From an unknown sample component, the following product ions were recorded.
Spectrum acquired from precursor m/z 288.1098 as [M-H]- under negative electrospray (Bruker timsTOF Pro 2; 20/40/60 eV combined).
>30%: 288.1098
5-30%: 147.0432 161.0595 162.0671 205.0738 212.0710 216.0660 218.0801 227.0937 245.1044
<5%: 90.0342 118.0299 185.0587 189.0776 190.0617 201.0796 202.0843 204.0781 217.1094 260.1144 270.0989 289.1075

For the [M-H]- case the neutral comes to 288.1098 + 1.0073 = 289.1171 Da.
Formula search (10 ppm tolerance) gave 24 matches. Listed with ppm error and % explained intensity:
C13H15N5O3 -1.4 ppm, 97%
C8H16ClN9O +1.5 ppm, 77%
C10H16FN5O4 -5.4 ppm, 81%
C11H20N3O4P -7.1 ppm, 70%
The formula C13H15N5O3 best accounts for the observed fragments, at -1.4 ppm and RDBE 9.
Peak-by-peak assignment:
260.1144 C12H14N5O2-, loss of carbon monoxide (CO)
245.1044 C12H13N4O2-, loss of isocyanic acid (CHNO)
227.0937 C12H11N4O-, loss of CH3NO2
205.0738 C9H9N4O2-, loss of C4H5NO
162.0671 C8H8N3O-, loss of C5H6N2O2
Structure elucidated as c12c(C(=O)N3CCNC(=O)C3)cc(C)nc1n(C)[nH]c2=O; its formula is C13H15N5O3.
